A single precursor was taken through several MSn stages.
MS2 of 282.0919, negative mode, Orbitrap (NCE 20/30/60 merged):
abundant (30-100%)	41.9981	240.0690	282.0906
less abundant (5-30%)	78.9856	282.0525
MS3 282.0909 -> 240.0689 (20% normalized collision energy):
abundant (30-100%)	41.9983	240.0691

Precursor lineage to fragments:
C12H16N3O3S- -(CH2N2)-> C11H14NO3S-
ADDUCT: [M-H]-
FORMULA: C12H17N3O3S
CLASS: Prenol lipids / Monoterpenoids
SMILES: NC(N)=NC(=O)c1ccc(C(C)C)c(S(C)(=O)=O)c1
